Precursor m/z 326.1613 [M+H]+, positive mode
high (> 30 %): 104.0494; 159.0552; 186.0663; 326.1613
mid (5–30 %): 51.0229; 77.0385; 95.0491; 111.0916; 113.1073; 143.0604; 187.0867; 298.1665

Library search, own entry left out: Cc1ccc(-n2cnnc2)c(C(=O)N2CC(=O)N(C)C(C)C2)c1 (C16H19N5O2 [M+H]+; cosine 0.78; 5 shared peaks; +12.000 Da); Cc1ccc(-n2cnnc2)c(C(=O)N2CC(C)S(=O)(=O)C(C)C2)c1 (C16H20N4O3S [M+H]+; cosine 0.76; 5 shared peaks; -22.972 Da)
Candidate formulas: C17H19N5O2 (+0.5 ppm), C13H24FNO7 (+1.1 ppm), C14H28FNO2S2 (-1.6 ppm), C17H27NOS2 (+1.9 ppm), C12H22F3N5S (-2.4 ppm); 15 CHNOPSFCl formulas within 5 ppm
Molecular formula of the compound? C17H19N5O2
What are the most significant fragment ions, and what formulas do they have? 186.0663 C10H8N3O+; 104.0494 C7H6N+; 95.0491 C6H7O+
Peaks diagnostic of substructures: 77.0385 = phenyl
Rings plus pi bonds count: 11
List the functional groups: amide, lactam, benzene ring, piperazine
Resolved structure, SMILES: Cc1ccc(-n2cnnc2)c(C(=O)N2CCN(C3CC3)C(=O)C2)c1
Which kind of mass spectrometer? Orbitrap ID-X, MSn scans merged into one pseudo-MS2
CE: NCE 20/30/40/60 merged
